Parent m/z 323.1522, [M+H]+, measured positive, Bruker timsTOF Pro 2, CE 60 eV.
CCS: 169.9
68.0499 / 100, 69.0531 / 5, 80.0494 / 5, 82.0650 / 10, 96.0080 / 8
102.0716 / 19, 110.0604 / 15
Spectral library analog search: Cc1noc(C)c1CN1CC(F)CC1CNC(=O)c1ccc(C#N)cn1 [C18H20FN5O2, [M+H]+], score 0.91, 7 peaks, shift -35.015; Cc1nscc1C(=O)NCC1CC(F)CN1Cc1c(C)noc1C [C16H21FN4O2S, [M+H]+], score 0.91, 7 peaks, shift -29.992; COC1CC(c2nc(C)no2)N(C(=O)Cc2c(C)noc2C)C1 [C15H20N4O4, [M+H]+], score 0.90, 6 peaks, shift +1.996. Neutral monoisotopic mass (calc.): 322.1441. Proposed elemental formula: C15H19FN4O3. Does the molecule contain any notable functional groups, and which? amide; tertiary amine; pyrrolidine. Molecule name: N-{[(2S,4S)-1-[(3,5-dimethyl-1,2-oxazol-4-yl)methyl]-4-fluoropyrrolidin-2-yl]methyl}-1,2-oxazole-3-carboxamide. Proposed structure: Cc1noc(C)c1CN1CC(F)CC1CNC(=O)c1ccon1.
